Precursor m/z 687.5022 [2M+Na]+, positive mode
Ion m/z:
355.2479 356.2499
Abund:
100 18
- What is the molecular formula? C19H32N4O
- Peak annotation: 355.2479 C19H32N4NaO+
- Instrument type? Bruker timsTOF Pro 2
- Energy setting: 40 eV
- CCS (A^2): 257.4
